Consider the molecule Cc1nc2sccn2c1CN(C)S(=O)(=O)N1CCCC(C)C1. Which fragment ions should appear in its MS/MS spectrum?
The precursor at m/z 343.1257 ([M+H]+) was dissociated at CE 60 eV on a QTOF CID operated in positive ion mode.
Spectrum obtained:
strong (>30%): 151.033 [C7H7N2S+] 152.041 [C7H8N2S+] 180.060 [C8H10N3S+]
medium (5-30%): 111.014 125.018 [C5H5N2S+] 137.018 [C6H5N2S+] 139.033 [C6H7N2S+] 166.044 [C7H8N3S+]
weak (<5%): 110.006
Ion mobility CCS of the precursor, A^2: 177.1
